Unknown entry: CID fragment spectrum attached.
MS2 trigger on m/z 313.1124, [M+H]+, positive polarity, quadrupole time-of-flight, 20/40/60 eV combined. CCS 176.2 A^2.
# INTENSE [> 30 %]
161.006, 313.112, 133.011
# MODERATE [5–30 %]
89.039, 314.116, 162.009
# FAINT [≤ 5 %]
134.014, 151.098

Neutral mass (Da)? 312.1045. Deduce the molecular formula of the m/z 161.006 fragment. C9H5OS+. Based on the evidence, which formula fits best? C16H16N4OS. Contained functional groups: amide; benzene ring; thiophene. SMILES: CCc1nnc2n1CCN(C(=O)c1cc3ccccc3s1)C2.
